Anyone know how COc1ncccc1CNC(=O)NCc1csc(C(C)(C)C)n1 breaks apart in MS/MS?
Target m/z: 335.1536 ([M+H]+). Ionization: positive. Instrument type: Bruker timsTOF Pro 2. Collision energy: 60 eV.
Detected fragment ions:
**s, > 30 %** 70.995 92.050 [C6H6N+] 98.006 [C4H4NS+] 154.069 [C8H12NS+]
**m, 5–30 %** 65.039 94.065 [C6H8N+] 112.022 122.061 [C7H8NO+]
**w, ≤ 5 %** 78.034 [C5H4N+] 100.002
